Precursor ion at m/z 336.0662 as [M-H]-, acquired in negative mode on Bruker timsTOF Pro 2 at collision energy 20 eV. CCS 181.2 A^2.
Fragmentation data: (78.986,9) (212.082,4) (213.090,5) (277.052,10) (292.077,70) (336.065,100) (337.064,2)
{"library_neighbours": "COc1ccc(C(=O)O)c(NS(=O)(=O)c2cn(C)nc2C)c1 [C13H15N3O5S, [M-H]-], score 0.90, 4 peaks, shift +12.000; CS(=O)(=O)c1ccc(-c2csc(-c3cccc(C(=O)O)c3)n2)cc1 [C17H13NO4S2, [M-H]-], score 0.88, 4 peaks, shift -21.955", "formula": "C14H15N3O5S", "fragments": "292.077 C13H14N3O3S-, 212.082 C12H10N3O-, 78.986 CH3O2S-", "rdbe": "9", "smiles": "CS(=O)(=O)c1nc(C(=O)N2CCCC2C(=O)O)c2ccccn12"}
